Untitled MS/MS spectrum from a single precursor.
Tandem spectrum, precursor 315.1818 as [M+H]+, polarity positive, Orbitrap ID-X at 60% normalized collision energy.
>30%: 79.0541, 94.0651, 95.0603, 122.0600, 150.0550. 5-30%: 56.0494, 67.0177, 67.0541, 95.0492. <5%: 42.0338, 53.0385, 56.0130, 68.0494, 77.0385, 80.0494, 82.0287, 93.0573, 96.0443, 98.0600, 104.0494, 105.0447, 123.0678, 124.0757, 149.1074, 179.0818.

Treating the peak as [M+H]+ leaves a neutral of 315.1818 - 1.0073 = 314.1745 Da.
Only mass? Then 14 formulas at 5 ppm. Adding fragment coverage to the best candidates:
C17H22N4O2 +0.8 ppm, 100%
C14H23FN4O3 -2.8 ppm, 100%
C15H27N2O3P -4.5 ppm, 100%
Result: C17H22N4O2 (+0.8 ppm, RDBE 9). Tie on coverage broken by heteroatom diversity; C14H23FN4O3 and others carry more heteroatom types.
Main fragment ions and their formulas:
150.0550 C8H8NO2+, loss of C9H15N3
122.0600 C7H8NO+, loss of C10H15N3O
95.0603 C5H7N2+, loss of C12H16N2O2
95.0492 C6H7O+, loss of C11H16N4O
94.0651 C6H8N+, loss of C11H15N3O2
The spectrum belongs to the C17H22N4O2 compound CCc1cc(C(=O)N2CCC(Cc3cnn(C)c3)C2)cc(=O)[nH]1.
